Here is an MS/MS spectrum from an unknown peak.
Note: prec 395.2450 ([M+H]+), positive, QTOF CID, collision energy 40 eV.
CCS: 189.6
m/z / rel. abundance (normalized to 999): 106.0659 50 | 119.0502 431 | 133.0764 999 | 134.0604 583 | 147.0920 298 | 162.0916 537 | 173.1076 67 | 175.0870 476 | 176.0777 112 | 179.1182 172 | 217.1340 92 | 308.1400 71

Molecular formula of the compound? C23H30N4O2
Structural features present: amide, benzene ring, pyrazole
Assigned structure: CC(C)n1nccc1C12CCC(C1)C2C(=O)NCc1cccc(C(=O)N(C)C)c1
